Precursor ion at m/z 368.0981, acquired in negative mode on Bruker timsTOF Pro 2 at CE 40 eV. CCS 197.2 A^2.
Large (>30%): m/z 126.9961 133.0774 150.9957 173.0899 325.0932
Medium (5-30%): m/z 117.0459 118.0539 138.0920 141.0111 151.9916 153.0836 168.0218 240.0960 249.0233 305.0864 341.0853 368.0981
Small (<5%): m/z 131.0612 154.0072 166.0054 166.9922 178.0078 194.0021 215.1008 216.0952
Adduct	[M-H]-
Candidate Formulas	C17H18ClF2N3O2 (-0.5 ppm), C17H23NO4S2 (-4.0 ppm), C13H11F4N9 (-5.4 ppm), C18H21F2NOS2 (+5.7 ppm); 110 CHNOPSFCl formulas within 10 ppm
Formula	C17H18ClF2N3O2
Smiles	CC(C)Cn1cc(C(F)F)c(C(=O)NC2COc3c(Cl)cccc32)n1
